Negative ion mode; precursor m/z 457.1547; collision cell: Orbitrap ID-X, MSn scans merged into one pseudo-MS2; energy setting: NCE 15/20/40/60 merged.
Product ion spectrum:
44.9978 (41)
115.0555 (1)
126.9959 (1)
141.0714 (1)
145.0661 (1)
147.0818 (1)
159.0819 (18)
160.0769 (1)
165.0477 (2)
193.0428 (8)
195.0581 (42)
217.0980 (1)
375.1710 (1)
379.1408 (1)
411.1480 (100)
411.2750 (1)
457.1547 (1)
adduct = [M+HCOO]-
formula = C23H25ClN2O3
groups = amide, lactam, benzene ring, aryl chloride
smiles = CN1C(=O)CCc2cc(C(=O)NCC3(c4ccc(Cl)cc4)CCOCC3)ccc21
